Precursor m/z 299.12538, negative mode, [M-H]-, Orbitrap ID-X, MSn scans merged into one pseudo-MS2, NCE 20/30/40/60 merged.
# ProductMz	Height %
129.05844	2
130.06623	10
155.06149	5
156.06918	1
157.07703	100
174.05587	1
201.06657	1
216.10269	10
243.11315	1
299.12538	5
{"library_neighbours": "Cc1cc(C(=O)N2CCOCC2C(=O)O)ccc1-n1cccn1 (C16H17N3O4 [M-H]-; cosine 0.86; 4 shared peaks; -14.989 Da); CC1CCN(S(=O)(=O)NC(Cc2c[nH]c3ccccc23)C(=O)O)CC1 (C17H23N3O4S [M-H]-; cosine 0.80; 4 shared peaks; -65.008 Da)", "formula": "C14H16N6O2", "precursor_ion": "C14H15N6O2-", "smiles": "CC1=C(C(=O)OC(C)C)C(c2cccnc2)n2nnnc2N1", "name": "isopropyl 5-methyl-7-(3-pyridinyl)-4,7-dihydrotetraazolo[1,5-a]pyrimidine-6-carboxylate"}
